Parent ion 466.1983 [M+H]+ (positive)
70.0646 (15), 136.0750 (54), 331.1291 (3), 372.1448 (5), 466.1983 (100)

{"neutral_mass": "465.1913", "candidate_formulas": "C26H23N7O2 (-0.6 ppm), C23H27ClF3N5 (+0.7 ppm), C23H32FN3O2S2 (-2.1 ppm); 105 CHNOPSFCl formulas within 5 ppm", "formula": "C26H23N7O2", "precursor_ion": "C26H24N7O2+", "fragments": "372.1448 C21H18N5O2+; 136.0750 C8H10NO+; 70.0646 C4H8N+", "smiles": "c1cc(-c2nc(C3CCCN3C(=O)C#CC)n3ccnc(N)c23)ccc1C(=O)Nc1ccccn1", "name": "Acalabrutinib", "instrument": "Orbitrap ID-X", "collision_energy": "NCE 20%"}
